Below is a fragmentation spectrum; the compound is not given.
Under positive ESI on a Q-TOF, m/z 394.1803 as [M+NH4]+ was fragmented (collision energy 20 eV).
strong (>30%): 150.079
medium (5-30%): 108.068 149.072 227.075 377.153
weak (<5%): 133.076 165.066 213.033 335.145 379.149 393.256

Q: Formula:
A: C19H24N2O4S
Q: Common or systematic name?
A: N-{4-[2-methoxy-4-methyl-5-(propan-2-yl)benzenesulfonamido]phenyl}acetamide
Q: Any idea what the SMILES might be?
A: COc1cc(C)c(C(C)C)cc1S(=O)(=O)Nc1ccc(NC(C)=O)cc1
